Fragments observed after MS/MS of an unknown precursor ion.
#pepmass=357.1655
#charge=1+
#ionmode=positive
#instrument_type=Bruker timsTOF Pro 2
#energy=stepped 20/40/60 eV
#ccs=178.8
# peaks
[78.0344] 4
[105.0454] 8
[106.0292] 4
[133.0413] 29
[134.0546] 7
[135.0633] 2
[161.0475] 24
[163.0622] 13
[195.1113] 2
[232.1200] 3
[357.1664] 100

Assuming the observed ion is [M+H]+, M is 357.1655 - 1.0073 = 356.1582 Da.
Accurate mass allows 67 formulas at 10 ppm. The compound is C15H19F3N6O (+2.8 ppm, 8 rings plus double bonds).
My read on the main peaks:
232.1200 C11H14N5O+, loss of C4H6F3N
163.0622 C7H7N4O+, loss of C8H13F3N2
161.0475 C7H5N4O+, loss of C8H15F3N2
Interpreted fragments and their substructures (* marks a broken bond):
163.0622 *C(=O)c1cnc2c(c1)nnn2C
161.0475 *C(=O)c1cnc2c(c1)nnn2C
Best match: n1nn(C)c2ncc(C(=O)N3CCN(CC(F)(F)F)CC(C)C3)cc12 [C15H19F3N6O]
